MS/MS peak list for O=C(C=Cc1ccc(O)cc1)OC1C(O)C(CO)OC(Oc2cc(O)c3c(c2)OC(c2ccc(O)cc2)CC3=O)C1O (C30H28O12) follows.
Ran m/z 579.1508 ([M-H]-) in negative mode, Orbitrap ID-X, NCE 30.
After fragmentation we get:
#MZ,norm. int.,Ion
145.029,0.33,C9H5O2-
151.003,0.11,C7H3O4-
163.040,0.13,C9H7O3-
187.039,0.03,C11H7O3-
271.060,1.00,C15H11O5-
307.081,0.15,C15H15O7-
327.049,0.07,C17H11O7-
357.059,0.05,C18H13O8-
